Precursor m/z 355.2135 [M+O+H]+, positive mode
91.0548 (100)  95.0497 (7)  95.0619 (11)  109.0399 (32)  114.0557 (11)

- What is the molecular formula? C20H26N4O
- Top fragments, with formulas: 109.0399 C5H5N2O+; 91.0548 C7H7+
- Key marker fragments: 91.0548 = benzyl/tropylium
- Inferred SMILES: Cn1cncc1C(=O)N1CC2(C)CN(Cc3ccccc3)CC2(C)C1
- Which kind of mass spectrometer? Bruker timsTOF Pro 2
- Which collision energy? 60 eV
- CCS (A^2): 189.6
